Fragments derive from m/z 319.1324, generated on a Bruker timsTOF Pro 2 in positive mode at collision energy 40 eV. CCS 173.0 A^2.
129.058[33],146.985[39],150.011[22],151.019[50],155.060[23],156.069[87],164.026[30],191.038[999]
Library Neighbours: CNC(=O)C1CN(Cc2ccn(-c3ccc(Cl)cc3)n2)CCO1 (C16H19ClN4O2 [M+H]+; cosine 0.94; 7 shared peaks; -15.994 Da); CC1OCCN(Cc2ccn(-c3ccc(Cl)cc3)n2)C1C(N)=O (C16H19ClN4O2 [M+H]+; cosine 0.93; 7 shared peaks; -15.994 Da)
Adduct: [M+H]+
Neutral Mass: 318.1247
Candidate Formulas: C16H19ClN4O (+1.2 ppm), C13H25ClF2O2S (+6.1 ppm), C19H17F3O (+6.2 ppm), C12H23N4O2PS (-8.8 ppm); 58 CHNOPSFCl formulas within 10 ppm
Formula: C16H19ClN4O
Rdbe: 9
Groups: lactam, tertiary amine, benzene ring, pyrazole, aryl chloride
Smiles: CN1CCCN(Cc2ccn(-c3ccc(Cl)cc3)n2)CC1=O
